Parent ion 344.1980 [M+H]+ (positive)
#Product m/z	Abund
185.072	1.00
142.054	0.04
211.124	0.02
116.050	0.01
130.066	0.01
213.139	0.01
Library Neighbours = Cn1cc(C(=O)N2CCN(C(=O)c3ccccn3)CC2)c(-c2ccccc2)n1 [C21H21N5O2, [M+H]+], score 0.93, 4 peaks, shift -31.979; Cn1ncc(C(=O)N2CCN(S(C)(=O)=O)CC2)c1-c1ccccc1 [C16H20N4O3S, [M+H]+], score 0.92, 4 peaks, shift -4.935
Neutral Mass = 343.1896
Formula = C19H25N3O3
Name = 6-(methoxymethyl)-2,2-dimethyl-4-(5-methyl-1-phenyl-1H-pyrazole-3-carbonyl)morpholine
Smiles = C1C(COC)OC(C)(C)CN1C(=O)c1cc(C)n(-c2ccccc2)n1
Instrument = Bruker timsTOF Pro 2
Collision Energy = 40 eV
Ccs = 186.6
